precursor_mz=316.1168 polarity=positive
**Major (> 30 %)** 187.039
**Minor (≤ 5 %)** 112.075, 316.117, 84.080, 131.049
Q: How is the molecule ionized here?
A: [M+H]+
Q: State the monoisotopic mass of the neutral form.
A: 315.1107
Q: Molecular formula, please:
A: C17H17NO5
Q: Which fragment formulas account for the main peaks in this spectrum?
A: 187.039 C11H7O3+, 112.075 C6H10NO+
Q: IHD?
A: 10
Q: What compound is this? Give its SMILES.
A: O=C(O)C1CCN(C(=O)c2ccc(Oc3ccccc3)o2)CC1
Q: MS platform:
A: Orbitrap ID-X
Q: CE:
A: NCE 30
